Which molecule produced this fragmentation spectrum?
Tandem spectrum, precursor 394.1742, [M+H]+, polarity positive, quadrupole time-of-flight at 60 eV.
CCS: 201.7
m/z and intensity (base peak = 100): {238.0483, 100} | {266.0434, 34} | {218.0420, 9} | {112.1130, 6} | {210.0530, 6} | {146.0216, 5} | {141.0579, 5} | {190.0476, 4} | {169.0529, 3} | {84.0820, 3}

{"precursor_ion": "C20H23F3N3O2+", "fragments": "266.0434 C13H7F3NO2+; 238.0483 C12H7F3NO+; 210.0530 C11H7F3N+; 146.0216 C6H3F3N+; 112.1130 C7H14N+", "diagnostic_ions": "84.0820 = tetrahydropyridinium (piperidine type)", "formula": "C20H22F3N3O2", "groups": "amide, tertiary amine, benzene ring, pyridine, piperidine, trifluoromethyl", "smiles": "CCN1CCC(NC(=O)c2ccc(Oc3ccc(C(F)(F)F)cn3)cc2)CC1"}
